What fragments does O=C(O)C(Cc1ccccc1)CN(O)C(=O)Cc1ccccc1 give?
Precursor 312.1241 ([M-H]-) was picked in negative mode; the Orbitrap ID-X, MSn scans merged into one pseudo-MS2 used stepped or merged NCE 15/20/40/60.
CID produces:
57.9930 152 CNO2-
91.0551 604 C7H7-
135.0448 658 C8H7O2-
150.0558 110 C8H8NO2-
161.0605 189 C10H9O2-
194.0818 999 C10H12NO3-
312.1234 332 C18H18NO4-
